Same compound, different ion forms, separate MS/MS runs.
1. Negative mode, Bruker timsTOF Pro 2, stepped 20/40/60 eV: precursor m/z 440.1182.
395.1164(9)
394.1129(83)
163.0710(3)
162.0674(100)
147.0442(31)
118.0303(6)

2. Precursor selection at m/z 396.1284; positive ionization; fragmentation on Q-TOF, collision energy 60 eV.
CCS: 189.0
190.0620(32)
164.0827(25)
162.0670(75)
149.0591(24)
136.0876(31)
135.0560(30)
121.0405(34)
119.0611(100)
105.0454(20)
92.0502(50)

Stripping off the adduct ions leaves 395.1200 from 440.1182 as [M+HCOO]-, 395.1211 from 396.1284 as [M+H]+.
Which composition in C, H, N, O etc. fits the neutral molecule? C17H16F3N5O3. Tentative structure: Cn1nc(-c2ccco2)cc1NC(=O)NCc1ccc(OCC(F)(F)F)nc1.
